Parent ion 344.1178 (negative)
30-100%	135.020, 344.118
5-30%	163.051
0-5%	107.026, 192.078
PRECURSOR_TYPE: [M-H]-. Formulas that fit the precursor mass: C14H21FN3O4P (-0.9 ppm), C18H20ClN3O2 (+1.9 ppm), C14H18F3N5S (+4.6 ppm), C8H15F4N9O2 (-9.9 ppm); 67 CHNOPSFCl formulas within 10 ppm. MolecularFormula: C18H20ClN3O2. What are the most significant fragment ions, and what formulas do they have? 163.051 C8H7N2O2-; 135.020 C6H3N2O2-. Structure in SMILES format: CCn1cc(NC(=O)N2CC(Cc3ccccc3Cl)C2)ccc1=O. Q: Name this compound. 3-[(2-chlorophenyl)methyl]-N-(1-ethyl-6-oxo-1,6-dihydropyridin-3-yl)azetidine-1-carboxamide. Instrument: Bruker timsTOF Pro 2. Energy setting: 20/40/60 eV combined. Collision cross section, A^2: 194.7.
